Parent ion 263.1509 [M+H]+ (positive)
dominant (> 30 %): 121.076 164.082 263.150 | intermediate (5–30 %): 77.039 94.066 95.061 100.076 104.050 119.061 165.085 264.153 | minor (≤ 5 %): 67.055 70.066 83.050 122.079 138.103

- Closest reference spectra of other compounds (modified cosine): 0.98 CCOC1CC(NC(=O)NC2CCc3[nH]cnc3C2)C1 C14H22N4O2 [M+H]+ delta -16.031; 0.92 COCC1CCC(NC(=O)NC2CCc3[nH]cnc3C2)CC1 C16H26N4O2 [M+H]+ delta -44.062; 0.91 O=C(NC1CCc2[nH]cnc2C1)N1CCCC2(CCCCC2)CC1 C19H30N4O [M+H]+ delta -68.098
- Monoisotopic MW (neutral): 262.1430
- Which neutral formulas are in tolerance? C13H18N4O2 (+2.5 ppm), C11H23N2O3P (-3.8 ppm), C12H22O6 (+7.6 ppm); 8 CHNOPSFCl formulas within 10 ppm
- Which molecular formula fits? C13H18N4O2
- Propose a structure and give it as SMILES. c1nc2c([nH]1)CCC(NC(=O)NC1C3COCC31)C2
- Best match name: 3-[(1R,5S,6R)-3-oxabicyclo[3.1.0]hexan-6-yl]-1-(4,5,6,7-tetrahydro-1H-1,3-benzodiazol-5-yl)urea
- MS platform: Bruker timsTOF Pro 2
- Collision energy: stepped 20/40/60 eV
- CCS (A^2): 167.5
